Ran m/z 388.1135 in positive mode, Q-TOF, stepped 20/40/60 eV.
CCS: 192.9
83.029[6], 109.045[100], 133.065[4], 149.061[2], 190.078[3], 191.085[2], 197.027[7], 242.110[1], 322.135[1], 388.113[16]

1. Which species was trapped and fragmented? [M+H]+
2. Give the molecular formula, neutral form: C19H18FN3O3S
3. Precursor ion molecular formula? C19H19FN3O3S+
4. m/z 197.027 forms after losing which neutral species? C10H10FN3
5. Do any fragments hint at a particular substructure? 109.045 = fluorobenzyl
6. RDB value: 12
7. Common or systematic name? N-{1-[(4-fluorophenyl)methyl]-1H-pyrazol-5-yl}-2-methyl-2,3-dihydro-1-benzofuran-5-sulfonamide
8. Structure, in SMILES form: CC1Cc2cc(S(=O)(=O)Nc3ccnn3Cc3ccc(F)cc3)ccc2O1
